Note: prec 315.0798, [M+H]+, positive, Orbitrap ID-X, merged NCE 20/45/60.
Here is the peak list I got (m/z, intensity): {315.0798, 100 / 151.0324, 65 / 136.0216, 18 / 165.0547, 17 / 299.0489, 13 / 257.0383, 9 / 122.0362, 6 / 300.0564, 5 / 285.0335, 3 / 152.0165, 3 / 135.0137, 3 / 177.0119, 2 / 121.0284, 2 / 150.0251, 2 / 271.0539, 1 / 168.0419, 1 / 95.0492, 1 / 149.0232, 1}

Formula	C16H14N2O3S
Smiles	COc1cccc(C(=O)Nc2ccc3ncsc3c2)c1OC
